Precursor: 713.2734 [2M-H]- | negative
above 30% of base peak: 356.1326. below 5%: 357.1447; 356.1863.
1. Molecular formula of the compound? C20H23NO3S
2. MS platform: Bruker timsTOF Pro 2
3. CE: 20 eV
4. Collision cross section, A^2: 265.2
